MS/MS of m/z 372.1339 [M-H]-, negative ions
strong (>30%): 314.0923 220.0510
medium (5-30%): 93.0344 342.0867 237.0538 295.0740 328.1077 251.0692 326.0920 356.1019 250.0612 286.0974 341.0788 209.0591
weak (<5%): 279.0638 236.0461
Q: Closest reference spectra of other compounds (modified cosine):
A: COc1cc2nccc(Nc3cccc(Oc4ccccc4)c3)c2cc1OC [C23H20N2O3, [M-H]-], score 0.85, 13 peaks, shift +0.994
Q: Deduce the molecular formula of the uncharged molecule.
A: C22H19N3O3
Q: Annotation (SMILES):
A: COc1cc2ncnc(Nc3ccc(Oc4ccccc4)cc3)c2cc1OC
Q: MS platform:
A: Orbitrap ID-X
Q: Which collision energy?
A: 60% (normalized)
